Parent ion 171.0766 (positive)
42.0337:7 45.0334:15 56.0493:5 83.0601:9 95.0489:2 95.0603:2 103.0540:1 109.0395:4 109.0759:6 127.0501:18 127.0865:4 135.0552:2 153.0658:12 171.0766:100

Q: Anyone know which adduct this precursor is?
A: [M+H]+
Q: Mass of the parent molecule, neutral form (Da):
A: 170.0691
Q: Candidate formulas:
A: C7H10N2O3 (+1.1 ppm), C5H12F2N2S (+2.3 ppm)
Q: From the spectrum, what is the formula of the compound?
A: C7H10N2O3
Q: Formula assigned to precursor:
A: C7H11N2O3+
Q: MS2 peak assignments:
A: 153.0658 C7H9N2O2+, 127.0865 C6H11N2O+, 127.0501 C5H7N2O2+, 109.0759 C6H9N2+, 109.0395 C5H5N2O+, 83.0601 C4H7N2+, 45.0334 C2H5O+
Q: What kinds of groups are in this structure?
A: carboxylic acid; alcohol; pyrazole
Q: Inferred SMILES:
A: Cc1nn(CCO)cc1C(=O)O
Q: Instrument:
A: Orbitrap ID-X
Q: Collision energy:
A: merged NCE 15/20/30/60
